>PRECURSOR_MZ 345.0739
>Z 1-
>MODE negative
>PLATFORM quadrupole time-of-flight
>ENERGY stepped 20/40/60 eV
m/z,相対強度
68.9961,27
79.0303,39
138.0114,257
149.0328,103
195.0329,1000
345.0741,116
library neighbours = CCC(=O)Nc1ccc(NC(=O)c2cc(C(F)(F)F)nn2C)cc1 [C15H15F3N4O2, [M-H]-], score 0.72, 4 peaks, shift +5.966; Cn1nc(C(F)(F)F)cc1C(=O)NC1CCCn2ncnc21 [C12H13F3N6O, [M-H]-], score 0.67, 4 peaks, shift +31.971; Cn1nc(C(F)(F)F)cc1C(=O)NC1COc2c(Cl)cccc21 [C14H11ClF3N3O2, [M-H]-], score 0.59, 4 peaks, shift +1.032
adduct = [M-H]-
formula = C14H14ClF3N4O
smiles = CNC(=O)c1ccc(Cl)c(NCc2cc(C(F)(F)F)nn2C)c1
